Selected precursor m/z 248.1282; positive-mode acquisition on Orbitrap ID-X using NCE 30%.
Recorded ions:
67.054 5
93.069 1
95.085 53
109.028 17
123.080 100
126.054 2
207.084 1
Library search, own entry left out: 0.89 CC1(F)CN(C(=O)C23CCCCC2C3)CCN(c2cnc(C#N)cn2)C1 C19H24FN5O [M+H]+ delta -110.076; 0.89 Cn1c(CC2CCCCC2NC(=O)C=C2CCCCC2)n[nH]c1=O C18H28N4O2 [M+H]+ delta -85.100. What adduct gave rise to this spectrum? [M+H-H2O]+. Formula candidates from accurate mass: C14H19NO4 (+0.3 ppm), C7H19N7O2S (-2.3 ppm), C8H20N5O3P (+4.2 ppm); 8 CHNOPSFCl formulas within 5 ppm. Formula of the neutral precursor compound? C14H19NO4. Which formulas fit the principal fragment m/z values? 123.080 C8H11O+, 109.028 C6H5O2+, 95.085 C7H11+, 67.054 C5H7+. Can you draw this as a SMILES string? Cc1occc1C(=O)NC1CCCCCC1C(=O)O.
